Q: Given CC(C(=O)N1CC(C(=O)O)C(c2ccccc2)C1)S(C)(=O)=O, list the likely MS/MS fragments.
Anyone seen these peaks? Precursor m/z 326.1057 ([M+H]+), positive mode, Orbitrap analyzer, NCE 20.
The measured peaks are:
{"peak_mz": [174.091, 308.095, 146.097, 280.100, 229.110, 326.106, 228.102, 157.065], "rel_int": [100, 60, 59, 44, 38, 24, 12, 11], "ion": ["C11H12NO+", "C15H18NO4S+", "C10H12N+", "C14H18NO3S+", "C14H15NO2+", "C15H20NO5S+", "C14H14NO2+", "C11H9O+"]}
